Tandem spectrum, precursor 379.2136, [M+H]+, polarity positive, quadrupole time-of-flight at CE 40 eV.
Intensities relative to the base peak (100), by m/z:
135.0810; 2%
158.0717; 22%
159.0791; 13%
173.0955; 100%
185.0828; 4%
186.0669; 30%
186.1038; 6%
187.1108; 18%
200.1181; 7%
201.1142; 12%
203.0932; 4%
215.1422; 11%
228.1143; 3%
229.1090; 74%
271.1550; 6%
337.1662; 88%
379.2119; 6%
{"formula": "C22H26N4O2", "smiles": "Cc1cccc(OCCNC(=O)c2cc(C3CC3)nc3c2cnn3C(C)C)c1"}
